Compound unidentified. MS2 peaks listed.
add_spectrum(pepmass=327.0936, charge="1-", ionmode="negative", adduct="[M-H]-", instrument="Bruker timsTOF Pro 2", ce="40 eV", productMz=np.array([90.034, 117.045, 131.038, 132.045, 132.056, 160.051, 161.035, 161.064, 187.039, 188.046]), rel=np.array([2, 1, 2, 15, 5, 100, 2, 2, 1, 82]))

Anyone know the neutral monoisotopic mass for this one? 328.0994. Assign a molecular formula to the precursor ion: C16H15N4O2S-. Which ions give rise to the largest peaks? 188.046 C9H6N3O2-; 160.051 C8H6N3O-; 132.056 C7H6N3-. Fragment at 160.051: C8H6N3O-. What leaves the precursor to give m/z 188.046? C7H9NS. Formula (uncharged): C16H16N4O2S. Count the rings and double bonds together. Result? 11. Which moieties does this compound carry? amide; thiophene; pyrazole; pyrimidine. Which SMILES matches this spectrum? c1(=O)c(CC(=O)N2CCc3sccc3C2)c(C)[nH]c2ccnn12.
